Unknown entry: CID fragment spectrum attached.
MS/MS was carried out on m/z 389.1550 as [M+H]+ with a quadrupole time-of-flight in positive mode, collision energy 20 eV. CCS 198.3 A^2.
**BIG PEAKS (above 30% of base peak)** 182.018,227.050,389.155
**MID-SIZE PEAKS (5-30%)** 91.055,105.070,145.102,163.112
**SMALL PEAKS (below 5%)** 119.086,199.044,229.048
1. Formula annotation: C20H22ClFN4O
2. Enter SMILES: CC(C)(CO)C(NCc1cn(-c2ccc(F)c(Cl)c2)nn1)c1ccccc1
3. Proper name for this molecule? 3-({[1-(3-chloro-4-fluorophenyl)-1H-1,2,3-triazol-4-yl]methyl}amino)-2,2-dimethyl-3-phenylpropan-1-ol
